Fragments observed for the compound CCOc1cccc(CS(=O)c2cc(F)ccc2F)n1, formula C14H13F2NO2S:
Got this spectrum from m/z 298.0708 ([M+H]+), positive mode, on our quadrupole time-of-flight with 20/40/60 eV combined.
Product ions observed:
# ProductMz	Intensity
80.0496	3
91.0418	43
109.0526	92
137.0842	100
CCS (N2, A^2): 156.3
